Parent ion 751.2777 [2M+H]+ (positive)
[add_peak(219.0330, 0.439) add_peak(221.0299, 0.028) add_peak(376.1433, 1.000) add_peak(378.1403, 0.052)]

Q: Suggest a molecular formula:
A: C19H22ClN3O3
Q: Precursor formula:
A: C38H45Cl2N6O6+
Q: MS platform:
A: Bruker timsTOF Pro 2
Q: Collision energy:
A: 20/40/60 eV combined
Q: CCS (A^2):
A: 252.7
